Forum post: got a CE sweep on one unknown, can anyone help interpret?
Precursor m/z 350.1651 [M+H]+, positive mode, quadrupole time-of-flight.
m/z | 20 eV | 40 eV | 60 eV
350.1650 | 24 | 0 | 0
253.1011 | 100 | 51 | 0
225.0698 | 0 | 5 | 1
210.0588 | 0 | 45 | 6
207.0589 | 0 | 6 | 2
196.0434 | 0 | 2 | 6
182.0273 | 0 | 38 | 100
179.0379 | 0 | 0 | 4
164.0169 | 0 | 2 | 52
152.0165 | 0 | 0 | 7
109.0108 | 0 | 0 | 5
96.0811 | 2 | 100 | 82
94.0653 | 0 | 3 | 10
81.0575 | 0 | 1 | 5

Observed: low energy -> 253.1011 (C12H17N2O2S+) base peak; high energy -> 182.0273 (C8H8NO2S+) base peak.
Fragments: 253.1011 C12H17N2O2S+; 210.0588 C10H12NO2S+; 182.0273 C8H8NO2S+; 164.0169 C8H6NOS+; 96.0811 C6H10N+
Formula: C16H23N5O2S
Name: ethyl 2-{1-[(4,5-dimethyl-4H-1,2,4-triazol-3-yl)methyl]piperidin-4-yl}-1,3-thiazole-4-carboxylate
Smiles: CCOC(=O)c1csc(C2CCN(Cc3nnc(C)n3C)CC2)n1
